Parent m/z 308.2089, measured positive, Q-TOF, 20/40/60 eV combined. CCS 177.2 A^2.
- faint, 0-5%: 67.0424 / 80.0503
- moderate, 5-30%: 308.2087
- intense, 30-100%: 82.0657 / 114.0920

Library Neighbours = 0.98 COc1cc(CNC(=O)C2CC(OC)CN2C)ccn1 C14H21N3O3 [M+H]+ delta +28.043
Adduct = [M+H]+
Formula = C15H25N5O2
Precursor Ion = C15H26N5O2+
Rdbe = 6
Smiles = COC1CC(C(=O)N2CCN(c3cc(C)[nH]n3)CC2)N(C)C1
